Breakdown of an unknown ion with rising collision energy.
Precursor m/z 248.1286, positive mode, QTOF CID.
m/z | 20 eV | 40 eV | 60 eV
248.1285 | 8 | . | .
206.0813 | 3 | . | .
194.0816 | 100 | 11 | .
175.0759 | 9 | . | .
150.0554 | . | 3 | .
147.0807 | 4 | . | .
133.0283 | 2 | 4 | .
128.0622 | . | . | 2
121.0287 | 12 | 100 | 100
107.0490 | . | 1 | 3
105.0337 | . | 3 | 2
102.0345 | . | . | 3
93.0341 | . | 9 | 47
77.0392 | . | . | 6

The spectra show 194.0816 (C10H12NO3+) as the strongest signal at low energy, with 121.0287 (C7H5O2+) taking its place at high energy.
- Which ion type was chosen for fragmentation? [M+H]+
- List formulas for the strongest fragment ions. 194.0816 C10H12NO3+, 121.0287 C7H5O2+, 93.0341 C6H5O+
- Give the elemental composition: C14H17NO3
- Output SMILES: O=C(c1ccccc1OCC1CC1)N1CC(O)C1
- What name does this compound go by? 1-[2-(cyclopropylmethoxy)benzoyl]azetidin-3-ol
